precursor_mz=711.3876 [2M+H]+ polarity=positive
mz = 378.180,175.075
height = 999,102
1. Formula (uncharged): C20H25N3O3
2. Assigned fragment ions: 175.075 C11H11O2+
3. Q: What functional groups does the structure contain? amide, benzene ring, piperidine
4. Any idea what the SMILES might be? CCc1nc(C2CCCCN2C(=O)c2cccc3c2OCC3(C)C)no1
5. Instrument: Bruker timsTOF Pro 2
6. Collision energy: 60 eV
7. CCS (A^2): 259.4
